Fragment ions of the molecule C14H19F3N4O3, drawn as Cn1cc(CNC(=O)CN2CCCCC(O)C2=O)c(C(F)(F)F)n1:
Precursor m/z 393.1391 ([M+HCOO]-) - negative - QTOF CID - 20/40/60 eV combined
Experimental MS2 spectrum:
149.034 18 C5H4F3N2-
204.040 4 C7H5F3N3O-
235.081 4 C8H10F3N4O-
301.128 11 C13H16F3N4O-
317.122 16 C13H16F3N4O2-
319.139 26 C13H18F3N4O2-
347.134 100 C14H18F3N4O3-
CCS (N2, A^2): 186.1
